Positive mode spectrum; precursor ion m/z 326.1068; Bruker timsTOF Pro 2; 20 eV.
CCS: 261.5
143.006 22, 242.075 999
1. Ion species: [M+H]+
2. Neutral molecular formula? C15H17ClFN3O2
3. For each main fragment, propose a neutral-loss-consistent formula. 242.075 C12H14ClFNO+
4. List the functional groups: tertiary amine; benzene ring; morpholine; aryl fluoride; aryl chloride
5. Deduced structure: Cc1noc(C2C(C)OCCN2Cc2cccc(Cl)c2F)n1
6. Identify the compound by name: (2R,3S)-4-[(3-chloro-2-fluorophenyl)methyl]-2-methyl-3-(3-methyl-1,2,4-oxadiazol-5-yl)morpholine
